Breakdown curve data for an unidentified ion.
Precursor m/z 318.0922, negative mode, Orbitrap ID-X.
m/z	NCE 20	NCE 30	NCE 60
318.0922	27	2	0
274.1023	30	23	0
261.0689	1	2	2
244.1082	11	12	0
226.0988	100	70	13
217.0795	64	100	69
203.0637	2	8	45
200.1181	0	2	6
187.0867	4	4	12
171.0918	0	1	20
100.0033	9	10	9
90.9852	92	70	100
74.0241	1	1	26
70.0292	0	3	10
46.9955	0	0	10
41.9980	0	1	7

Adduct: [M-H]-
Formula: C15H17N3O3S
Smiles: N#Cc1cc2c(nc1SCC(=O)NCC(=O)O)CCCCC2
